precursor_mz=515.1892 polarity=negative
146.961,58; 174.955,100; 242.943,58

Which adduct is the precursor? [M+Cl]-
What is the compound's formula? C26H32N4O3S
What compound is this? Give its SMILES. Cc1ccc2[nH]cc(CCNC(=O)c3ccc(N4CCCC4)c(S(=O)(=O)N4CCCC4)c3)c2c1
Identify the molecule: N-[2-(5-METHYL-1H-INDOL-3-YL)ETHYL]-4-(PYRROLIDIN-1-YL)-3-(PYRROLIDINE-1-SULFONYL)BENZAMIDE
Instrument: Orbitrap ID-X
Energy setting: merged NCE 15/20/60
